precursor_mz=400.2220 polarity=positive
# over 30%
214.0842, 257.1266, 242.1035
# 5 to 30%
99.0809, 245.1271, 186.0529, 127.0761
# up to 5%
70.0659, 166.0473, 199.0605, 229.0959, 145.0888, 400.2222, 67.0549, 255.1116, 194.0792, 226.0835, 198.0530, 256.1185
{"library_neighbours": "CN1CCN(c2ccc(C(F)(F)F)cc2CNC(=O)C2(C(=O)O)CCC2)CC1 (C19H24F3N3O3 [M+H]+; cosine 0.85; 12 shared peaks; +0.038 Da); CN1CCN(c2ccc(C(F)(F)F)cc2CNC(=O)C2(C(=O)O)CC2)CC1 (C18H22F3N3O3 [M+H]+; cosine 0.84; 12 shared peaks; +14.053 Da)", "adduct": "[M+H]+", "candidate_formulas": "C15H34N3O7P (+3.2 ppm), C20H28F3N3O2 (+3.4 ppm), C16H35Cl2N5O2 (-5.2 ppm); 65 CHNOPSFCl formulas within 10 ppm", "formula": "C20H28F3N3O2", "smiles": "COCC1(C(=O)NCc2cc(C(F)(F)F)ccc2N2CCN(C)CC2)CCC1", "instrument": "Bruker timsTOF Pro 2", "collision_energy": "40 eV", "ccs": "189.4"}
